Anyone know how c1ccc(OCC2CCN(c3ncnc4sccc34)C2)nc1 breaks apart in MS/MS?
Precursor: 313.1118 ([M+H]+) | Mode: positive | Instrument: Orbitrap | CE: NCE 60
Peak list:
small peaks (up to 5%): [96.0443 [C5H6NO+],152.0276 [C6H6N3S+]]
mid-size peaks (5 to 30%): [55.0541 [C4H7+],67.0541 [C5H7+],135.0011 [C6H3N2S+],190.0434 [C9H8N3S+],218.0749 [C11H12N3S+]]
big peaks (over 30%): [164.0277 [C7H6N3S+]]
